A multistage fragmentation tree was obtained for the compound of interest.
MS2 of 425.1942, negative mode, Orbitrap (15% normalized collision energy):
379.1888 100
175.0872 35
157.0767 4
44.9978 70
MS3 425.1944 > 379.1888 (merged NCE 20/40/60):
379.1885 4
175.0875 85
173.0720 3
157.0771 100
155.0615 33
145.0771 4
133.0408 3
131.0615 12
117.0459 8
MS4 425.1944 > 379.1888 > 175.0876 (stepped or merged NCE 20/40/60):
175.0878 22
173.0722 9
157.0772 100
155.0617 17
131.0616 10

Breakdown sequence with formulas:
C21H25N6O4- -(CH2O2)-> C20H23N6O2- -(C10H12N4O)-> C10H11N2O-
Anyone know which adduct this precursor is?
[M+HCOO]-
Neutral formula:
C20H24N6O2
Enter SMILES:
O=C(Nc1ccccc1N1CCCC1=O)NC1CCCN(c2ncccn2)C1
